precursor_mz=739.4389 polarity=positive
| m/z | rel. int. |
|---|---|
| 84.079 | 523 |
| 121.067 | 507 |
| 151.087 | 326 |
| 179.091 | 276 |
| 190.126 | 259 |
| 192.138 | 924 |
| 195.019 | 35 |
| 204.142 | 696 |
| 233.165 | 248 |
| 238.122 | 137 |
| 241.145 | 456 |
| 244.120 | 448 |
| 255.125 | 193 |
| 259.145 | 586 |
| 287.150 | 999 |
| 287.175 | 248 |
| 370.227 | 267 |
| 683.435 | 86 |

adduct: [2M+H]+
formula: C20H27N5O2
fragments: 287.150 C15H19N4O2+, 241.145 C14H17N4+, 192.138 C12H18NO+, 121.067 C8H9O+, 84.079 C5H10N+
smiles: COc1ccccc1CC1CCCN1C(=O)c1cn(C2CCNCC2)nn1
instrument: Bruker timsTOF Pro 2
collision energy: 60 eV
ccs: 274.4
